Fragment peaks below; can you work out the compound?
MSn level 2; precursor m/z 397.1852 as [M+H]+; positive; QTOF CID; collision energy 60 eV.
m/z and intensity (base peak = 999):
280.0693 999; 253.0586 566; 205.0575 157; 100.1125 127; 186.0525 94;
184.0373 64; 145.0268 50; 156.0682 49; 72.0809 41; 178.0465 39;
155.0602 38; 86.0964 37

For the [M+H]+ case the neutral comes to 397.1852 - 1.0073 = 396.1779 Da.
Formula: C19H23F3N4O2, +1.5 ppm, RDBE 9 (one of 102 candidates at 10 ppm).
Proposed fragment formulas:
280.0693 C13H9F3N3O+, loss of C6H15NO
253.0586 C12H8F3N2O+, loss of C7H16N2O
205.0575 C11H7F2N2+, loss of C8H17FN2O2
156.0682 C10H8N2+, loss of C9H16F3N2O2
155.0602 C10H7N2+, loss of C9H17F3N2O2
145.0268 C7H4F3+, loss of C12H20N4O2
100.1125 C6H14N+, loss of C13H10F3N3O2
86.0964 C5H12N+, loss of C14H12F3N3O2
72.0809 C4H10N+, loss of C15H14F3N3O2
Structural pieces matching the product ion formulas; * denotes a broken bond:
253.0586 *c1nn(-c2ccccc2C(F)(F)F)c(C)cc1=O
145.0268 *c1ccccc1C(F)(F)F
100.1125 *CCN(CC)CC
86.0964 *CN(CC)CC
It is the C19H23F3N4O2 compound drawn as CCN(CC)CCNC(=O)c1nn(-c2ccccc2C(F)(F)F)c(C)cc1=O.
